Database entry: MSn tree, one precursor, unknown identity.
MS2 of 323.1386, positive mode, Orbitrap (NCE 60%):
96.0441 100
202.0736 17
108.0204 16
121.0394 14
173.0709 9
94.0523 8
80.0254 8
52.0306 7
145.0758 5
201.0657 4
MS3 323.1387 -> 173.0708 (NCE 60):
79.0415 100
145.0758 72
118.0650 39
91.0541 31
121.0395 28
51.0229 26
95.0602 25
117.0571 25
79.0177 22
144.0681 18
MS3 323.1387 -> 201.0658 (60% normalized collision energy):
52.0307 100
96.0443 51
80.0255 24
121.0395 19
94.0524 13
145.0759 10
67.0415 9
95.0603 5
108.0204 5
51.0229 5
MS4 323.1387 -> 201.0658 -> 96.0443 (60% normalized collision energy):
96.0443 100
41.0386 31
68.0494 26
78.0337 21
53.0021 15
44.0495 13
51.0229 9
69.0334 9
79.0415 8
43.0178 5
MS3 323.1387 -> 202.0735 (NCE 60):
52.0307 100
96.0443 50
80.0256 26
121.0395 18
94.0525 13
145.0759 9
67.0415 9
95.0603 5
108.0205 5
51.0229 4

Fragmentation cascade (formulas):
C19H19N2O3+ -(C9H10O2)-> C10H9N2O+
C19H19N2O3+ -(C8H10O)-> C11H9N2O2+ -(C6H3NO)-> C5H6NO+
C19H19N2O3+ -(C8H9O)-> C11H10N2O2+
1. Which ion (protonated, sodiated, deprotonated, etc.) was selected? [M+H]+
2. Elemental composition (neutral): C19H18N2O3
3. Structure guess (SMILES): c1(C(=O)Nc2ccncc2)ccc(COc2cc(C)ccc2C)o1
